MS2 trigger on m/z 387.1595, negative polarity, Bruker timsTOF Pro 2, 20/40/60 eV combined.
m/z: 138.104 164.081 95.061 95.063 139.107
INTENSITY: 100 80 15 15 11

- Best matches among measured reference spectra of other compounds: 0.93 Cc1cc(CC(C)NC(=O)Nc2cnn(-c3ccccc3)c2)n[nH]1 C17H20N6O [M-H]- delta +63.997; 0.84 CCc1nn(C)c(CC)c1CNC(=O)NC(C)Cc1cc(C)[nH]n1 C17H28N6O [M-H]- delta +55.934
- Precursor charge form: [M+HCOO]-
- Best-fit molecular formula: C17H19FN6O
- Groups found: urea, benzene ring, pyrazole, aryl fluoride
- Any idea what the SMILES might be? Cc1cc(CC(C)NC(=O)Nc2cnn(-c3ccccc3F)c2)n[nH]1
